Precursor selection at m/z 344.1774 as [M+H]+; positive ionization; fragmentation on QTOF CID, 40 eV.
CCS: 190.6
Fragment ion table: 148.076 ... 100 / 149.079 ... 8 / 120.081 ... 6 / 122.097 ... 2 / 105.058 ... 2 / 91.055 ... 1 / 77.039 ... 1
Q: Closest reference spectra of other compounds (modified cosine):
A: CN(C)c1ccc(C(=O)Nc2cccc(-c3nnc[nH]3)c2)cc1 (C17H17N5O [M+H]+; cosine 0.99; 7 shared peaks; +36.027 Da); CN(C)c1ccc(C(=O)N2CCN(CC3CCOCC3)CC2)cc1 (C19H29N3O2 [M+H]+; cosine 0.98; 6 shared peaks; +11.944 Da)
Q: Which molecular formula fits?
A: C19H22FN3O2
Q: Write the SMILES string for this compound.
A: CN(C)c1ccc(C(=O)Nc2cc(F)cc(N3CCOCC3)c2)cc1
